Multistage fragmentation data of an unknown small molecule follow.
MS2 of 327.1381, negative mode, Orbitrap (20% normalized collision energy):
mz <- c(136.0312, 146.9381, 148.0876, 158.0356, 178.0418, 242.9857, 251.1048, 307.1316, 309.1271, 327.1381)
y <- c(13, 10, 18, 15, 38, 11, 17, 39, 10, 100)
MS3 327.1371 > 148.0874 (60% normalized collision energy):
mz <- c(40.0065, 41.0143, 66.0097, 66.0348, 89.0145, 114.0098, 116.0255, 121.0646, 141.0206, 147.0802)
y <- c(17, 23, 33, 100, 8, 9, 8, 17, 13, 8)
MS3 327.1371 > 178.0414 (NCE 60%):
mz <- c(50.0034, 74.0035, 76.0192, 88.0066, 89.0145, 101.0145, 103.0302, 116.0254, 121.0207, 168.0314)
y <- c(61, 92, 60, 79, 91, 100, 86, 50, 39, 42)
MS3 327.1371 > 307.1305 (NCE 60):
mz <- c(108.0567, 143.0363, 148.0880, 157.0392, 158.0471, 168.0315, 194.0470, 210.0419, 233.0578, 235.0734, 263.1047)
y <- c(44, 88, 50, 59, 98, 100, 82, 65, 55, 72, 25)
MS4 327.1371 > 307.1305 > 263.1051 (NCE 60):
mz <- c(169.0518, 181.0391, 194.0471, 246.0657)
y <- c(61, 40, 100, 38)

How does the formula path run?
C16H16FN6O- -(C8H6FN3O)-> C8H10N3-
C16H16FN6O- -(FH)-> C16H15N6O- -(C2H4O)-> C14H11N6-
{"adduct": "[M-H]-", "formula": "C16H17FN6O", "smiles": "N#Cc1cnc(NCC2CCC(c3nc(C4CC4)n[nH]3)O2)c(F)c1"}
